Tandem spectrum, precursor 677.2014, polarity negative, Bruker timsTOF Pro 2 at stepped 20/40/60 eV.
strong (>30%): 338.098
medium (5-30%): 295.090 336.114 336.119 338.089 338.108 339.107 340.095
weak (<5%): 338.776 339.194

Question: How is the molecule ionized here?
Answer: [2M-H]-
Question: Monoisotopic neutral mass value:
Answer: 339.1053
Question: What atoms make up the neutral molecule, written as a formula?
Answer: C15H18FN3O3S
Question: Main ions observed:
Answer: 338.098 C15H17FN3O3S-
